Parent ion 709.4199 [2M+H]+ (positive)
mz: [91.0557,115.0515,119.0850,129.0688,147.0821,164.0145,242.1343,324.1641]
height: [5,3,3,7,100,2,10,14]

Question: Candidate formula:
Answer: C20H26N4O2
Question: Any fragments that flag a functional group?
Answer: 91.0557 = benzyl/tropylium
Question: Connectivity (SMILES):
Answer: COc1ccccc1C=CCNC1CCC(=O)N(C)C1c1nccn1C
Question: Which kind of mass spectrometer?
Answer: Bruker timsTOF Pro 2
Question: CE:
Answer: 60 eV
